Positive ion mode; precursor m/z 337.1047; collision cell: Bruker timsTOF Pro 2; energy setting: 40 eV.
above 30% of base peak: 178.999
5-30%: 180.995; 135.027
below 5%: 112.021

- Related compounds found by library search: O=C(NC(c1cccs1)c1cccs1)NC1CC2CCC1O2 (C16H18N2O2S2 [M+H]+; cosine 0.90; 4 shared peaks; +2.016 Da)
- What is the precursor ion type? [M+H]+
- Which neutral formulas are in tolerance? C10H19F3N2O5S (+2.2 ppm), C16H20N2O2S2 (+2.4 ppm), C11H12F4N6O2 (+4.9 ppm), C8H16F4N6O2S (-5.2 ppm), C8H19ClF2N6O2S (+8.2 ppm); 92 CHNOPSFCl formulas within 10 ppm
- Best-fit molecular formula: C16H20N2O2S2
- Major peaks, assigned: 178.999 C9H7S2+
- What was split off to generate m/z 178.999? C7H14N2O2
- Substructure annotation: urea; thiophene
- State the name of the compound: 1-[bis(thiophen-2-yl)methyl]-3-[2-(oxolan-2-yl)ethyl]urea
- Candidate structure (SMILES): O=C(NCCC1CCCO1)NC(c1cccs1)c1cccs1
